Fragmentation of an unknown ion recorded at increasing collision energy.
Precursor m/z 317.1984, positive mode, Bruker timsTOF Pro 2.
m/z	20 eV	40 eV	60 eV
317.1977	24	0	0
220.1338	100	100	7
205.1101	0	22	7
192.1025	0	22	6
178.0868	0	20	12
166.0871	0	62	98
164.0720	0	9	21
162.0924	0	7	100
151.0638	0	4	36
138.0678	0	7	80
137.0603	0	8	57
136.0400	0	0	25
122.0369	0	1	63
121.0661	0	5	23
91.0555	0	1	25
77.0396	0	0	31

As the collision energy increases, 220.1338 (C13H18NO2+) gives way to 162.0924 (C10H12NO+) as the dominant ion.
- Adduct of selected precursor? [M+H]+
- Main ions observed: 220.1338 C13H18NO2+; 192.1025 C11H14NO2+; 178.0868 C10H12NO2+; 166.0871 C9H12NO2+; 164.0720 C9H10NO2+; 162.0924 C10H12NO+; 137.0603 C8H9O2+; 136.0400 C7H6NO2+
- Best-fit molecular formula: C17H24N4O2
- Structure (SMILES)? c1(OC)cc(OC)cc(N2CCC(NCc3cc[nH]n3)CC2)c1
- Identified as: 1-(3,5-dimethoxyphenyl)-N-[(1H-pyrazol-3-yl)methyl]piperidin-4-amine
